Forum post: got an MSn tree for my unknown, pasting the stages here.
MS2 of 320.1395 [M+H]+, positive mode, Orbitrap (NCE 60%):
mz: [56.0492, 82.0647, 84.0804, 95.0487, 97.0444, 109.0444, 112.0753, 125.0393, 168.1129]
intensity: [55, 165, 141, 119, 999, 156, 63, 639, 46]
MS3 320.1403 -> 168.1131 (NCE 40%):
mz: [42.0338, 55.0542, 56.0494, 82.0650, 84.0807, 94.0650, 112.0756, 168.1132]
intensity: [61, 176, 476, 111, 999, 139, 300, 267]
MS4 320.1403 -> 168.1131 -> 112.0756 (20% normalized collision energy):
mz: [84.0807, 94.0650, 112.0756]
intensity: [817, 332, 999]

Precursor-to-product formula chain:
C16H19FN3O3+ -(C8H5FO2)-> C8H14N3O+ -(C2H4N2)-> C6H10NO+
Candidate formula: C16H18FN3O3. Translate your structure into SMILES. Cc1noc(C2CCN(C(C(=O)O)c3ccccc3F)CC2)n1.
